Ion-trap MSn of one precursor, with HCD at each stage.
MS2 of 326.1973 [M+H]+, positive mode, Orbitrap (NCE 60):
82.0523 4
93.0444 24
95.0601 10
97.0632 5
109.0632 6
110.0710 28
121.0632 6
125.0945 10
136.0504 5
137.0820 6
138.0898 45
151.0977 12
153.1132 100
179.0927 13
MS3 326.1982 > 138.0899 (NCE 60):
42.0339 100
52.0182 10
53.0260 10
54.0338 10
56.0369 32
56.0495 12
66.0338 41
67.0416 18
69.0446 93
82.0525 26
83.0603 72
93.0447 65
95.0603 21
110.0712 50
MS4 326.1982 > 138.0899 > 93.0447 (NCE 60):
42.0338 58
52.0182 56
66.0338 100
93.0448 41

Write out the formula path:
C18H24N5O+ -(C12H14NO)-> C6H10N4+ -(CH5N2)-> C5H5N2+
- Which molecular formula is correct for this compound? C18H23N5O
- In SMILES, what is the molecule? Cc1cc(NC(=O)NC2Cc3ccccc3C2C)c(N(C)C)nn1
- So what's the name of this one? rac-1-[3-(dimethylamino)-6-methylpyridazin-4-yl]-3-[(1R,2S)-1-methyl-2,3-dihydro-1H-inden-2-yl]urea
